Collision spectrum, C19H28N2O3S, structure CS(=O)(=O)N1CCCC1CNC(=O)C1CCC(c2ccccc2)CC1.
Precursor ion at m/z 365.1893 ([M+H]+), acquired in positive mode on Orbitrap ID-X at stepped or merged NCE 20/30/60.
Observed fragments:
30-100%: 91.0539,179.0849,159.1167
5-30%: 162.0582,365.1894,84.0805,81.0696,117.0697
